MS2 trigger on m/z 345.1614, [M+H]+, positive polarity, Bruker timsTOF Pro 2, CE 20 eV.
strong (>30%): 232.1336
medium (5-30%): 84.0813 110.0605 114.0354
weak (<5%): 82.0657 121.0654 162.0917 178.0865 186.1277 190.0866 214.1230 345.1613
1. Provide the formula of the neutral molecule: C19H21FN2O3
2. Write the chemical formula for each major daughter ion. 232.1336 C14H18NO2+, 110.0605 C6H8NO+, 84.0813 C5H10N+
3. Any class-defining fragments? 84.0813 = tetrahydropyridinium (piperidine type)
4. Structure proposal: O=C(C(O)Cc1ccccc1)N1CCC(Oc2ncccc2F)CC1
